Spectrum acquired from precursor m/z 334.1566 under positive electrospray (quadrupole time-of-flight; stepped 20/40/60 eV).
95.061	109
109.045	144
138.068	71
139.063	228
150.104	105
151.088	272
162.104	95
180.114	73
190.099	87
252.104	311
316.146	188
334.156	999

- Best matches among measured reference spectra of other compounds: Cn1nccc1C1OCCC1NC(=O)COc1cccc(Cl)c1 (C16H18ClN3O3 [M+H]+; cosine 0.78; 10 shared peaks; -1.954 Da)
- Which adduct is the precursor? [M+H]+
- Give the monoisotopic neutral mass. 333.1489
- Write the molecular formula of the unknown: C17H20FN3O3
- Can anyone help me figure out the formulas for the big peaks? 316.146 C17H19FN3O2+, 252.104 C13H15FNO3+, 109.045 C7H6F+, 95.061 C5H7N2+
- Compute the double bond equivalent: 9
- Which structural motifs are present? amide, benzene ring, pyrazole, aryl fluoride
- Structure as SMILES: Cc1ccc(F)c(OCC(=O)NC2CCOC2c2ccnn2C)c1
- Name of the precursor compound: 2-(2-fluoro-5-methylphenoxy)-N-[(2S,3S)-2-(1-methyl-1H-pyrazol-5-yl)oxolan-3-yl]acetamide
